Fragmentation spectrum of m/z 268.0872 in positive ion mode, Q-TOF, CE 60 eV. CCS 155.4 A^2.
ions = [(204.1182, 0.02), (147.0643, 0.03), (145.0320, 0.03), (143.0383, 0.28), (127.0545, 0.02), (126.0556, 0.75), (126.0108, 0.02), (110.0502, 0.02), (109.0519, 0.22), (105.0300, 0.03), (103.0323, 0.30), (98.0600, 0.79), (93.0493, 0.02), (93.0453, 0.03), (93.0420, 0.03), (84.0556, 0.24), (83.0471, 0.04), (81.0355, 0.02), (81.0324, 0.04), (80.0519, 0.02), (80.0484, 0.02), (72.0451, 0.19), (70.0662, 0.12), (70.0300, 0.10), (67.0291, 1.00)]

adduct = [M+H]+
formula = C10H13N5O2S
smiles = Nc1cc(N)nc(SCCN2C(=O)CCC2=O)n1
